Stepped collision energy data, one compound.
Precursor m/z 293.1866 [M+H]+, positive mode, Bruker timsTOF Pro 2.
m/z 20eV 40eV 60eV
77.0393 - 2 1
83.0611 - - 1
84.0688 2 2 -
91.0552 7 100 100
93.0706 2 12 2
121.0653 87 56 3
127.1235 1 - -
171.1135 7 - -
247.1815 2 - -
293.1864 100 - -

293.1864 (C16H25N2O3+) rules the low-energy spectrum, and 91.0552 (C7H7+) rules the high-energy one.
State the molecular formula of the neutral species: C16H24N2O3. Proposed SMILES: CCC(C(=O)O)N1CCN(Cc2ccccc2OC)CC1.
